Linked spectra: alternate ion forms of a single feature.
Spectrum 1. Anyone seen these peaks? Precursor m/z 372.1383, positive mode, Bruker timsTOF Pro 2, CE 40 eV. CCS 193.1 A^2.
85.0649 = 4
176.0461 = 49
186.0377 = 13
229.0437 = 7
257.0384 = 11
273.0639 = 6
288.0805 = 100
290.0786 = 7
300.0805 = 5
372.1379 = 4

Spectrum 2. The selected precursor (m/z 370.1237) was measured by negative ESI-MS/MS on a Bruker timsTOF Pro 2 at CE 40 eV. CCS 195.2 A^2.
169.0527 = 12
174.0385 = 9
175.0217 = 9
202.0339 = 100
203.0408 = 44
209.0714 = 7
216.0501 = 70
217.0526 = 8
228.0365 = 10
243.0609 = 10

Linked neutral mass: 371.1310 from 372.1383 as [M+H]+; 371.1310 from 370.1237 as [M-H]-
State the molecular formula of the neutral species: C19H21N3O3S. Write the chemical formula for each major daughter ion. from the [M-H]- precursor, 243.0609 C13H11N2OS-, 228.0365 C12H8N2OS-. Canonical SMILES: Cc1cc(-c2cc(C(=O)NCC3CCCO3)c3c(C)noc3n2)c(C)s1.
